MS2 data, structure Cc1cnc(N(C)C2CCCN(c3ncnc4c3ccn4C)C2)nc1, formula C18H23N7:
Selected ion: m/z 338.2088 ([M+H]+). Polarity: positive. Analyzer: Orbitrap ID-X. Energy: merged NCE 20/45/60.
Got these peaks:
BEGIN PEAKS
338.2085[86] [C18H24N7+]
215.1291[100] [C12H15N4+]
200.1054[2] [C11H12N4+]
187.0976[38] [C10H11N4+]
173.0820[4] [C9H9N4+]
161.0820[33] [C8H9N4+]
132.0554[5] [C7H6N3+]
56.0494[2] [C3H6N+]
END PEAKS
